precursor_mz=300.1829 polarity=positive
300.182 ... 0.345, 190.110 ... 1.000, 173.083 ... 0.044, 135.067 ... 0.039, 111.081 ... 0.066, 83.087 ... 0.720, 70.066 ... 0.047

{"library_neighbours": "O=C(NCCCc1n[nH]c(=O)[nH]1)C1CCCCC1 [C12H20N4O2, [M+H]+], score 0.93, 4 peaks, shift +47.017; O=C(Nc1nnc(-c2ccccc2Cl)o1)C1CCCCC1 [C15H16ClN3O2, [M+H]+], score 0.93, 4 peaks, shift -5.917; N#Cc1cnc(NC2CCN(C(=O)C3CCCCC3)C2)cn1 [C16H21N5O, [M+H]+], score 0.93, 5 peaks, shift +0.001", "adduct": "[M+H]+", "neutral_mass": "299.1746", "candidate_formulas": "C13H22FN5O2 (-0.4 ppm), C16H21N5O (+3.4 ppm), C10H23F2N5O3 (-4.3 ppm), C13H25N5OS (-7.9 ppm); 15 CHNOPSFCl formulas within 10 ppm", "formula": "C16H21N5O", "fragments": "190.110 C9H12N5+; 173.083 C9H9N4+; 111.081 C7H11O+; 83.087 C6H11+; 70.066 C4H8N+", "diagnostic_ions": "70.066 = pyrrolinium (proline/pyrrolidine immonium)", "smiles": "N#Cc1nccnc1NC1CCN(C(=O)C2CCCCC2)C1", "instrument": "Bruker timsTOF Pro 2", "collision_energy": "stepped 20/40/60 eV", "ccs": "175.3"}
